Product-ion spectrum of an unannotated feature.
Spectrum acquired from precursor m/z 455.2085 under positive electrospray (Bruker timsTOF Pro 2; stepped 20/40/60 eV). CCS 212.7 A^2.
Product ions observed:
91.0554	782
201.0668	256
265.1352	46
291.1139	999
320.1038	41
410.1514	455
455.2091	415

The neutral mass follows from [M+H]+ as 455.2085 - 1.0073 = 454.2012 Da.
193 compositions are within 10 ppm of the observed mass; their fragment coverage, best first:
C20H26N10OS +0.1 ppm, 100%
C24H27FN4O4 -0.9 ppm, 100%
C27H26N4O3 +1.6 ppm, 100%
Fragment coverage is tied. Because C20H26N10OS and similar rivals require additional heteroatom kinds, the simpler C27H26N4O3 is chosen (+1.6 ppm; RDBE 17).
Given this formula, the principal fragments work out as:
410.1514 C25H20N3O3+, loss of dimethylamine or ethylamine (C2H7N)
291.1139 C18H15N2O2+, loss of C9H12N2O
265.1352 C17H17N2O+, loss of C10H10N2O2
201.0668 C11H9N2O2+, loss of C16H18N2O
91.0554 C7H7+, loss of C20H20N4O3; benzyl/tropylium
Answer: C27H26N4O3, CCNC(=O)c1cccc(NC(=O)c2cn(Cc3ccccc3)nc2-c2cccc(OC)c2)c1
